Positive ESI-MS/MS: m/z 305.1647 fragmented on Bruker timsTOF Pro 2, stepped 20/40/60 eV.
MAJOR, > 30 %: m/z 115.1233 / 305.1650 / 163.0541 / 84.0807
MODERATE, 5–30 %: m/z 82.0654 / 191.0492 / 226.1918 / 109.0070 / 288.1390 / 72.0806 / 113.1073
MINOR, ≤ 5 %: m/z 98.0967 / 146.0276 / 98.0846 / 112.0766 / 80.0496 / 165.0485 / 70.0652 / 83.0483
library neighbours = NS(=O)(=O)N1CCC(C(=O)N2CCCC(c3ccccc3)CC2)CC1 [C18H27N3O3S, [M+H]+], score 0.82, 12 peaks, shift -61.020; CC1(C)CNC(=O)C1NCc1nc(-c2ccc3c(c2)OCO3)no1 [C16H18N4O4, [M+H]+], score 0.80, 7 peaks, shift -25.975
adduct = [M+H]+
candidate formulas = C12H21F5N2O (+0.1 ppm), C12H24N4O3S (+1.7 ppm), C15H20F4N2 (+3.8 ppm), C17H21FN2O2 (-4.2 ppm), C9H22F2N4O5 (+5.3 ppm); 23 CHNOPSFCl formulas within 10 ppm
formula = C12H24N4O3S
groups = amide; tertiary amine; sulfonamide; piperidine; piperazine
smiles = CC1CN(C)CCN1C(=O)C1CCN(S(N)(=O)=O)CC1
